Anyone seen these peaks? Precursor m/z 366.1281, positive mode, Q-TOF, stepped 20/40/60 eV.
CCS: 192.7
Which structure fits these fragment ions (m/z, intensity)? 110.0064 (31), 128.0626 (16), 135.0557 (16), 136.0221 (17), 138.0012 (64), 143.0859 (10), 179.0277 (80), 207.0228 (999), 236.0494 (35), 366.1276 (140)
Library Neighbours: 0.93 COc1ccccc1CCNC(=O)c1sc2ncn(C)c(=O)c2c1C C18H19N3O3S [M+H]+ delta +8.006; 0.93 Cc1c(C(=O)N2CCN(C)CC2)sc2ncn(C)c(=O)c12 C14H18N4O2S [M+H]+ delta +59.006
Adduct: [M+H]+
Candidate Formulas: C20H19N3O2S (+2.8 ppm), C18H18F3N3S (+9.5 ppm), C11H26F2N3O2PS2 (+9.9 ppm); 100 CHNOPSFCl formulas within 10 ppm
Formula: C20H19N3O2S
Groups: amide, benzene ring, thiophene, pyrimidine
Smiles: Cc1nc2sc(C(=O)N3CC=C(c4ccccc4)CC3)c(C)c2c(=O)[nH]1
